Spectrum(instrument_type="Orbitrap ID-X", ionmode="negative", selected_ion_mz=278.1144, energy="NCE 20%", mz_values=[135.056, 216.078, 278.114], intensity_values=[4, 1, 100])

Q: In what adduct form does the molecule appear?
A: [M-H]-
Q: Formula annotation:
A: C13H17N3O4
Q: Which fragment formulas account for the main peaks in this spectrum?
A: 135.056 C7H7N2O-
Q: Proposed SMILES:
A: O=C(NCC1COCCO1)c1cc(=O)[nH]c(C2CC2)n1
